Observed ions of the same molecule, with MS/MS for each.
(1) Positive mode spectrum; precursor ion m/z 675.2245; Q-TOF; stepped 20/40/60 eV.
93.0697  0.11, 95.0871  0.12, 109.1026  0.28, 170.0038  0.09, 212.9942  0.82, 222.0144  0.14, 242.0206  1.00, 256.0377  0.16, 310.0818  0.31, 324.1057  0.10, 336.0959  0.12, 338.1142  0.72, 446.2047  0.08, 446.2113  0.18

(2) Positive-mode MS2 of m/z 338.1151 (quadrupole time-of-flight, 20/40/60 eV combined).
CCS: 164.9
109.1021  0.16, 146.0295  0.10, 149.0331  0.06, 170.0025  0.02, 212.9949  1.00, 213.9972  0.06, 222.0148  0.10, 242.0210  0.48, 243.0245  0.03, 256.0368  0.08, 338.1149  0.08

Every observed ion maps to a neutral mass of 337.1086 from 675.2245 as [2M+H]+; 337.1078 from 338.1151 as [M+H]+.
formula: C13H18F3N3O2S
fragments: from the [M+H]+ precursor, 256.0368 C7H9F3N3O2S+; 242.0210 C6H7F3N3O2S+; 222.0148 C6H6F2N3O2S+; 212.9949 C5H4F3N2O2S+; 109.1021 C8H13+
smiles: Cn1cc(S(=O)(=O)N2CC(C)(C)C2C2CC2)c(C(F)(F)F)n1
